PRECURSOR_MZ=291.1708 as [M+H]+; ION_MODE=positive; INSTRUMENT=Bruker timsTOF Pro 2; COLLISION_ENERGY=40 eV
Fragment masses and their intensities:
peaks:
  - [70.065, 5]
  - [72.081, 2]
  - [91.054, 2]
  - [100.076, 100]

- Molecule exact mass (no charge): 290.1630
- Formula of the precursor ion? C16H23N2O3+
- Fragment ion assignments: 100.076 C5H10NO+, 70.065 C4H8N+
- What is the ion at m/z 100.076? C5H10NO+
- To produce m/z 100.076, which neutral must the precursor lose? C11H13NO2
- Is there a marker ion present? 100.076 = methylene-morpholinium
- State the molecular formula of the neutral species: C16H22N2O3
- Determine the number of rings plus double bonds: 7
- Substructures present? amide; methoxy; tertiary amine; benzene ring; morpholine
- Identify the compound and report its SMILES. COc1cccc(C2(NC(=O)CN3CCOCC3)CC2)c1
